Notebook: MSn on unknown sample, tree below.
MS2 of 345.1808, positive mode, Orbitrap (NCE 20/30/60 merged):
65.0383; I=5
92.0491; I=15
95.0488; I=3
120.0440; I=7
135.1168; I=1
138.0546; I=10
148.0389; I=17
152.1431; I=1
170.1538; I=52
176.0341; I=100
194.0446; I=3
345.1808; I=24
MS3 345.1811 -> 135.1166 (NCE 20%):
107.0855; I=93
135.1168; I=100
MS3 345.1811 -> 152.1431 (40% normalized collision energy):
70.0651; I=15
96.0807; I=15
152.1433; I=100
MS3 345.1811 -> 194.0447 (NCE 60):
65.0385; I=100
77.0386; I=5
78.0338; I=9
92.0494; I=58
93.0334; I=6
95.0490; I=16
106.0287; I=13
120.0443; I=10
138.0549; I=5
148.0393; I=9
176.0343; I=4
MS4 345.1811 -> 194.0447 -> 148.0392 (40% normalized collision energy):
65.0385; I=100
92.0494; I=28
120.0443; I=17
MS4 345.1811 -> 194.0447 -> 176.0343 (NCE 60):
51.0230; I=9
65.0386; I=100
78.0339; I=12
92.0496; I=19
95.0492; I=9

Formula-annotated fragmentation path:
C19H25N2O4+ -(C9H10N2O4)-> C10H15+
C19H25N2O4+ -(C9H7NO4)-> C10H18N+
{"adduct": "[M+H]+", "formula": "C19H24N2O4", "smiles": "c1ccc(C(=O)N2CCCC(C3CCOCC3)C2)c2c1OCC(=O)N2"}
